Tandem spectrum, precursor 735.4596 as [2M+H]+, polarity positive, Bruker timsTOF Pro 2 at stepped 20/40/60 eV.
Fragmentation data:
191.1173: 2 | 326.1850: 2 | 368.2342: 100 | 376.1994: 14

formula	C22H29N3O2
smiles	CCCN(CC)c1ccc(C(=O)N2CCc3cccc(OC)c3CC2)cn1
